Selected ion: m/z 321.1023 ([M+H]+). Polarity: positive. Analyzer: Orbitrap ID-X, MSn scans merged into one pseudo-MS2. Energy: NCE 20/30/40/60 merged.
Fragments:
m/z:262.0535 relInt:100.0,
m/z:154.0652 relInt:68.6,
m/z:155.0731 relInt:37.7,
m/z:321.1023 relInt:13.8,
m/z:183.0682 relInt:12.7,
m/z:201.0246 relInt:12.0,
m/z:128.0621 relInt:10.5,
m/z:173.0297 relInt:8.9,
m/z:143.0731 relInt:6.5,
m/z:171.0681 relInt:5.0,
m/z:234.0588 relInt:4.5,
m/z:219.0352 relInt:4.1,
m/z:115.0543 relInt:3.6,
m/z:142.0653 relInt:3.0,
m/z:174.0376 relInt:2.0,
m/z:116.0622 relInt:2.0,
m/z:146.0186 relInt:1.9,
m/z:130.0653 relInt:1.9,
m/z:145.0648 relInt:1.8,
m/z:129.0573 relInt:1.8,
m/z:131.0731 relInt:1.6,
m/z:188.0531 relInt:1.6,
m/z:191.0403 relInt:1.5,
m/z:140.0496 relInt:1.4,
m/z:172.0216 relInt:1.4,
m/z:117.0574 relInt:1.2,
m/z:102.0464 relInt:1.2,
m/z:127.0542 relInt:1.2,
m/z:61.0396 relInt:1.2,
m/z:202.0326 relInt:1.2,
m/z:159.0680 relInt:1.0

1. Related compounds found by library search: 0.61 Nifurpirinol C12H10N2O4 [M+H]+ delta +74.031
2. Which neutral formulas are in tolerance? C10H19ClF2N2O5 (-0.1 ppm), C14H16N4O3S (+2.2 ppm), C11H23ClF2N2S2 (-2.8 ppm), C11H20ClF3N2OS (+4.1 ppm); 39 CHNOPSFCl formulas within 5 ppm
3. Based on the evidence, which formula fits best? C14H16N4O3S
4. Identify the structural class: Pyrroles / Substituted pyrroles
5. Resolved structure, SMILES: Cc1cc(-n2cccc2)c(S(C)(=O)=O)cc1C(=O)N=C(N)N
6. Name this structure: Eniporide
